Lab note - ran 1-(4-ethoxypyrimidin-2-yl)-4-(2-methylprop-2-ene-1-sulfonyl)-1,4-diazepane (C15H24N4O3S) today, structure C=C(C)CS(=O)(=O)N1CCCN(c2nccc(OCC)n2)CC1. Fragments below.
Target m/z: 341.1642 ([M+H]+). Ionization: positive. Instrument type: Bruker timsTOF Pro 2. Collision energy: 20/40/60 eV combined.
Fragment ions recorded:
112.051 ... 9; 124.051 ... 5; 136.051 ... 5; 138.067 ... 13; 140.082 ... 7; 152.082 ... 7;
164.082 ... 7; 166.097 ... 6; 179.104 ... 6; 221.140 ... 7; 341.165 ... 100
